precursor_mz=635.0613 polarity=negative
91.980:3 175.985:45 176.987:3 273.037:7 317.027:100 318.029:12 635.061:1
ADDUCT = [2M-H]-
NEUTRAL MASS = 318.0344
FORMULA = C11H14N2O5S2
GROUPS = carboxylic acid; amide; sulfonamide; pyrrolidine; thiophene
SMILES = CNS(=O)(=O)c1csc(C(=O)N2CCC(C(=O)O)C2)c1
INSTRUMENT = Bruker timsTOF Pro 2
COLLISION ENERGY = stepped 20/40/60 eV
CCS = 241.7
